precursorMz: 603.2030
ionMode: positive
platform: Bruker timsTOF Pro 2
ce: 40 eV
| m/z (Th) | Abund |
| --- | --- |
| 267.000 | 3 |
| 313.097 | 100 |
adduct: [2M+Na]+
neutral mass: 290.1067
formula: C15H15FN2O3
precursor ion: C30H30F2N4NaO6+
